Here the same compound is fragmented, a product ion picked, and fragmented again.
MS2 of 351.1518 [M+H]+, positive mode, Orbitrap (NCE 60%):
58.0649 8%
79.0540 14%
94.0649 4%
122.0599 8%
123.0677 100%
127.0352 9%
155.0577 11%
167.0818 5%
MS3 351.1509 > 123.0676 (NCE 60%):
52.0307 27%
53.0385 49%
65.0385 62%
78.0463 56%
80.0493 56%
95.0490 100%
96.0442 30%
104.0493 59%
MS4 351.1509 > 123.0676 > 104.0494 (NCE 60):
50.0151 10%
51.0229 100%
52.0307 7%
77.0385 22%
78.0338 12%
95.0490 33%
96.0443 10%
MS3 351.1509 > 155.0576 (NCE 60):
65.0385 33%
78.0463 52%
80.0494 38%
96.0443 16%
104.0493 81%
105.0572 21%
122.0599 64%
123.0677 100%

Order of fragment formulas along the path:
C18H21F2N2O3+ -(C11H12F2NO2)-> C7H9NO+ -(H3O)-> C7H6N+
Question: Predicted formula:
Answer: C18H20F2N2O3
Question: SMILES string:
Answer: Fc1cccc(F)c1C(O)C(CC)NC(=O)c1cc(CC)[nH]c(=O)c1
